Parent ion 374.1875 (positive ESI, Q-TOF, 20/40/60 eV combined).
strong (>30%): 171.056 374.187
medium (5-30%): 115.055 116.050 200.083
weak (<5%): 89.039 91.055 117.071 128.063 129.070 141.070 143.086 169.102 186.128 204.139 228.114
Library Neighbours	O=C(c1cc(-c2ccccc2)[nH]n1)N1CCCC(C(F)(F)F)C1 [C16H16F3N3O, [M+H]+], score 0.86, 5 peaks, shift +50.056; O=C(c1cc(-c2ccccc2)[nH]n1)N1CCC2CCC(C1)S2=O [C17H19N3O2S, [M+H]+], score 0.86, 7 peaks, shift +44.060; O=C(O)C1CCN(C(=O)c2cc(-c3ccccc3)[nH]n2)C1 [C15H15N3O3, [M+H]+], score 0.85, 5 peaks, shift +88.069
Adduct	[M+H]+
Neutral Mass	373.1790
Formula	C23H23N3O2
Smiles	O=C(c1cc(-c2ccccc2)[nH]n1)N1CC(c2ccccc2)C2COCCC21
